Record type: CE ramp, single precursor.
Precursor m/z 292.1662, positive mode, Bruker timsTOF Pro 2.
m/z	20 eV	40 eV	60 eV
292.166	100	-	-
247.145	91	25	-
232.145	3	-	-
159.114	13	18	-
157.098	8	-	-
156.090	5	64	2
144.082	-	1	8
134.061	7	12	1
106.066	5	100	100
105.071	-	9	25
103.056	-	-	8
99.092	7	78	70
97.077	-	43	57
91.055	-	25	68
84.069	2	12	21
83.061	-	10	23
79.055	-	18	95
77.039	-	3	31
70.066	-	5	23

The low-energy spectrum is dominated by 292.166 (C15H22N3O3+), the high-energy spectrum by 106.066 (C7H8N+).
Q: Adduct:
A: [M+H]+
Q: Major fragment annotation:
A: 247.145 C14H19N2O2+; 159.114 C7H15N2O2+; 156.090 C7H12N2O2+; 134.061 C8H8NO+; 106.066 C7H8N+; 99.092 C5H11N2+; 97.077 C5H9N2+; 91.055 C7H7+
Q: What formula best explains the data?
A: C15H21N3O3
Q: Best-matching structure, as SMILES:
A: COC(=O)CN1CCN(C(C(N)=O)c2ccccc2)CC1
